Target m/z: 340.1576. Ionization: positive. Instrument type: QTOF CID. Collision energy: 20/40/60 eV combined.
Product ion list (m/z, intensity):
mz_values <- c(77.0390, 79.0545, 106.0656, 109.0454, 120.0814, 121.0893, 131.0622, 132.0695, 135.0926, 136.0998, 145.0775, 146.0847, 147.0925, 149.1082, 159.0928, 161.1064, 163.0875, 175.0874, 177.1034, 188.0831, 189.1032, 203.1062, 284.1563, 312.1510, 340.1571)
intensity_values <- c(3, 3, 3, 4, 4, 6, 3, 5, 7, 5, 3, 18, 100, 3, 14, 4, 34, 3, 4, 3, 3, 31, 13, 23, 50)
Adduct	[M+H]+
Formula	C18H18FN5O
Smiles	Cc1cc(C)c(NC(=O)c2cn(Cc3cccc(F)c3)nn2)c(C)n1
